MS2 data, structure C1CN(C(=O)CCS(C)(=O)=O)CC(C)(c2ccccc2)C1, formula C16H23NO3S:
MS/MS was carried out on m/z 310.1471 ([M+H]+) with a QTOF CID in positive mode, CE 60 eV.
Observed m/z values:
> 30 % at m/z 91.0543 [C7H7+].
5–30 % at m/z 117.0702 [C9H9+] 115.0546 [C9H7+] 105.0698 [C8H9+] 98.0966 [C6H12N+].
≤ 5 % at m/z 131.0857 [C10H11+] 129.0705 [C10H9+] 103.0542 [C8H7+] 81.0698 [C6H9+] 79.0538 [C6H7+] 77.0387 [C6H5+] 73.0284 65.0385.
